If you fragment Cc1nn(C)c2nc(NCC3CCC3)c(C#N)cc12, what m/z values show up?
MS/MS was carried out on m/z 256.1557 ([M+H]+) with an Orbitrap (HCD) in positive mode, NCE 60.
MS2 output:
173.070 (100, C8H7N5+), 118.040 (72), 188.093 (59, C9H10N5+), 172.062 (58, C8H6N5+), 187.085 (55, C9H9N5+), 228.125 (49, C12H14N5+), 147.067 (42), 120.056 (41), 186.077 (33, C9H8N5+), 41.039 (22, C3H5+), 198.077 (22, C10H8N5+), 171.067 (22, C9H7N4+), 93.045 (19), 144.056 (16, C8H6N3+), 132.043 (14), 79.029 (14), 160.062 (13), 159.067 (12, C8H7N4+), 106.040 (12), 119.048 (12)
